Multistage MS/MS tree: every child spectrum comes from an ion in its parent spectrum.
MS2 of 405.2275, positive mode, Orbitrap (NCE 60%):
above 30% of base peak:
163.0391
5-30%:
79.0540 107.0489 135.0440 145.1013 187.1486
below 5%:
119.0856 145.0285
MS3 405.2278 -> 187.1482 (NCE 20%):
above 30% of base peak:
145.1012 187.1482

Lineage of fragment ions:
C23H33O6+ -(C9H14O6)-> C14H19+
{"adduct": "[M+H]+", "formula": "C23H32O6", "smiles": "CC1CCC2C(C)(C)C(O)C(O)CC2(C)C12Cc1c(O)cc(CO)c(C=O)c1O2", "name": "Mer NF5003B"}
